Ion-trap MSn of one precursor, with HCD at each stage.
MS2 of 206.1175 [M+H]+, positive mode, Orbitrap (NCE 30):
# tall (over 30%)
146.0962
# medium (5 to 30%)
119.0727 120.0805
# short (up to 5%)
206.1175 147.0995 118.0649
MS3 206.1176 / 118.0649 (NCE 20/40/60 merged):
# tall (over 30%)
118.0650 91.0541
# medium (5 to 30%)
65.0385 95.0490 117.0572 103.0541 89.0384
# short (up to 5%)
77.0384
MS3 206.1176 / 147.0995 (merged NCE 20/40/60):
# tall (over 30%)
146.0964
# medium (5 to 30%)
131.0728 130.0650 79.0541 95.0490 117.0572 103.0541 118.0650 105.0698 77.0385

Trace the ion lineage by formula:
C12H16NO2+, minus C4H8O2 gives C8H8N+
FORMULA	C12H15NO2
SMILES	CC(CC(=O)O)N1CCc2ccccc21
